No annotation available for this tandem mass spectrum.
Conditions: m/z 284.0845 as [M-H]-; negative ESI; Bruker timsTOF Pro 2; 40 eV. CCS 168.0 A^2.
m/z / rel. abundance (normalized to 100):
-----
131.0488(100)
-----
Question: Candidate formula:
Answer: C15H12FN3O2
Question: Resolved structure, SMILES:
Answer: O=C(O)c1n[nH]c2ccc(NCc3cccc(F)c3)cc12
